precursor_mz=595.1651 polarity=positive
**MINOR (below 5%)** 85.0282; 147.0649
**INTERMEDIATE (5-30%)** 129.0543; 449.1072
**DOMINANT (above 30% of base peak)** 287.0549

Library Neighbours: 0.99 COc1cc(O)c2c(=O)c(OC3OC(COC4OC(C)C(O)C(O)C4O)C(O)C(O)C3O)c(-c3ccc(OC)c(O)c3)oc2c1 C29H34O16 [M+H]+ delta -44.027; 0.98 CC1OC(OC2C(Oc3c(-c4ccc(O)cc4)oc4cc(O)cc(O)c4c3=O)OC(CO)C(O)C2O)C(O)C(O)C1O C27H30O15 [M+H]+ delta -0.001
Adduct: [M+H]+
Candidate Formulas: C27H30O15 (-1.1 ppm), C21H26ClF3N8O7 (+2.2 ppm), C17H28F6N4O12 (-5.0 ppm); 459 CHNOPSFCl formulas within 5 ppm
Formula: C27H30O15
Precursor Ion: C27H31O15+
Neutral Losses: C6H10O4 (an anhydro-deoxyhexose) to 449.1072
Rdbe: 13
Np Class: Shikimates and Phenylpropanoids; Flavonoids
Smiles: CC1OC(OCC2OC(Oc3c(-c4ccc(O)cc4)oc4cc(O)cc(O)c4c3=O)C(O)C(O)C2O)C(O)C(O)C1O
Name: Kaempferol 3-robinobioside
Reported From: Ginkgo biloba, Camellia sinensis, Prunus avium, Morinda morindoides and 134 more
Instrument: Orbitrap ID-X
Collision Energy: NCE 15%
